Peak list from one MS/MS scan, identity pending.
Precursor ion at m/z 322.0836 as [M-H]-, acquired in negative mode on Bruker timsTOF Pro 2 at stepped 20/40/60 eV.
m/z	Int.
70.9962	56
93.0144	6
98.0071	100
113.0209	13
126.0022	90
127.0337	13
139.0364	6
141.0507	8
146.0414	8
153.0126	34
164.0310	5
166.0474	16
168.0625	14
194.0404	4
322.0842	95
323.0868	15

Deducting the [M-H]- adduct from the precursor gives 322.0836 + 1.0073 = 323.0909 Da.
65 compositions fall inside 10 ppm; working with C15H15F2N3OS (+1.5 ppm; RDBE 9).
Working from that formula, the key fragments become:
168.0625 C9H8F2N-, loss of C6H6N2OS
166.0474 C9H6F2N-, loss of C6H8N2OS
153.0126 C6H5N2OS-, loss of C9H9F2N
127.0337 C5H7N2S-, loss of C10H7F2NO
126.0022 C5H4NOS-, loss of C10H10F2N2
113.0209 C6H3F2-, loss of C9H11N3OS
98.0071 C4H4NS-, loss of C11H10F2N2O
Structural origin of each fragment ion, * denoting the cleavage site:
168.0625 *N1CCc2c(F)cc(F)cc2C1
166.0474 *N1CCc2c(F)cc(F)cc2C1
153.0126 *C(=O)NCc1scnc1C
127.0337 *NCc1scnc1C
Best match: 5,7-difluoro-N-[(4-methyl-1,3-thiazol-5-yl)methyl]-1,2,3,4-tetrahydroisoquinoline-2-carboxamide (C15H15F2N3OS), SMILES Cc1ncsc1CNC(=O)N1CCc2c(F)cc(F)cc2C1
